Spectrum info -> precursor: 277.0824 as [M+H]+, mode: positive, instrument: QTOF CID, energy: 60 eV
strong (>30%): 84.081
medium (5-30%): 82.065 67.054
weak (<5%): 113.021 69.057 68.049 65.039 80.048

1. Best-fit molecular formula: C11H14F2N2O2S
2. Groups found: secondary amine; sulfonamide; benzene ring; piperidine; aryl fluoride
3. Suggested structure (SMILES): O=S(=O)(NC1CCCNC1)c1cc(F)ccc1F
